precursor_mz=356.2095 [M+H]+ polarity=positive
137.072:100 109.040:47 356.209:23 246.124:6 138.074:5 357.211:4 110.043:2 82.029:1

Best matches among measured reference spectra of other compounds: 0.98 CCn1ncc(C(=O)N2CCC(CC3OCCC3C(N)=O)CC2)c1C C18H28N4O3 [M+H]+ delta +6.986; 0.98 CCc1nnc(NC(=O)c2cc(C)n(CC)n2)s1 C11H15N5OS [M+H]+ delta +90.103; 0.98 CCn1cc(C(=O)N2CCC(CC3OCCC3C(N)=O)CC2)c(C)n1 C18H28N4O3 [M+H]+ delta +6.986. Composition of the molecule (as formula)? C19H25N5O2. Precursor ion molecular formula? C19H26N5O2+. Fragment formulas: 246.124 C13H16N3O2+; 137.072 C7H9N2O+; 109.040 C5H5N2O+. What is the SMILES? O=C(c1cnn(CC)c1C)N1CC2CCCC2(c2nnc(C3CC3)o2)C1. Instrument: Bruker timsTOF Pro 2. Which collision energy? 20/40/60 eV combined. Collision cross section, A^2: 188.4.
